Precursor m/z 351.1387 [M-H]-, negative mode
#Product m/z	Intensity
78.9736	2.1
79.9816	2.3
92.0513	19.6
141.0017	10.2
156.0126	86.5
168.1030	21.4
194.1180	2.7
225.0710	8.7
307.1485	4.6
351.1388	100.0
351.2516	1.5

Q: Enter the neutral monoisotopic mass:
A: 352.1457
Q: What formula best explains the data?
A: C17H24N2O4S
Q: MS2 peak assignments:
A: 307.1485 C16H23N2O2S-, 225.0710 C10H13N2O2S-, 168.1030 C9H14NO2-, 156.0126 C6H6NO2S-, 141.0017 C6H5O2S-, 92.0513 C6H6N-
Q: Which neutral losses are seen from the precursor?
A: CO2 (carbon dioxide) to 307.1485
Q: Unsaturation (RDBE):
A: 7
Q: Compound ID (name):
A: 1-(2-benzenesulfonamidoethyl)-octahydro-1H-indole-2-carboxylic acid
Q: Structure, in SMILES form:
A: C1C2CCCCC2N(CCNS(=O)(=O)c2ccccc2)C1C(=O)O
Q: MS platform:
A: Bruker timsTOF Pro 2
Q: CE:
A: stepped 20/40/60 eV
Q: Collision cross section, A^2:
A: 179.6
